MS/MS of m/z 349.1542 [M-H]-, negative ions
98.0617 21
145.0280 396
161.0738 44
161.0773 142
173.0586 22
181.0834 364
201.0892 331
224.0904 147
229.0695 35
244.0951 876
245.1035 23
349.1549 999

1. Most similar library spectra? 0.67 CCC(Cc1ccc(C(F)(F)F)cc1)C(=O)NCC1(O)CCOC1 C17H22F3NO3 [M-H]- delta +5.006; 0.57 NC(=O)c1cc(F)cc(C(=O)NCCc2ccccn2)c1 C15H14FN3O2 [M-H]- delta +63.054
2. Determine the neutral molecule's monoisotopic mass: 350.1606
3. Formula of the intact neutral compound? C19H21F3N2O
4. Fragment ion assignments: 244.0951 C12H13F3NO-; 224.0904 C12H12F2NO-; 161.0738 C9H9N2O-; 145.0280 C7H4F3-
5. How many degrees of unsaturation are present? 9
6. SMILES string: CC(NC(=O)C(C)C(N)c1ccccc1)c1cccc(C(F)(F)F)c1
7. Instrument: Bruker timsTOF Pro 2
8. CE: 20/40/60 eV combined
9. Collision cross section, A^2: 183.3
